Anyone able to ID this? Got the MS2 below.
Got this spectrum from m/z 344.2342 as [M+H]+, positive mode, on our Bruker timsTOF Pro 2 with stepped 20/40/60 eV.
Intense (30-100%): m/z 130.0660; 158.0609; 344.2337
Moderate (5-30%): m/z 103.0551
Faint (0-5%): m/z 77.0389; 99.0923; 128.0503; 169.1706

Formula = C20H29N3O2
Smiles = C(C(O)C(C)(C)C)N1CCN(C(=O)c2cccc3c2ccn3C)CC1
Name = 3,3-dimethyl-1-[4-(1-methyl-1H-indole-4-carbonyl)piperazin-1-yl]butan-2-ol
